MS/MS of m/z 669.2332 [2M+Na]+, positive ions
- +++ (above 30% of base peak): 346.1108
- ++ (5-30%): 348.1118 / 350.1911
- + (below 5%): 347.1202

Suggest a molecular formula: C17H17N5S. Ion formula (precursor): C34H34N10NaS2+. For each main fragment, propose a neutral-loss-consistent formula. 346.1108 C17H17N5NaS+. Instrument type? Bruker timsTOF Pro 2. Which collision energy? 40 eV. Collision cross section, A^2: 254.3.
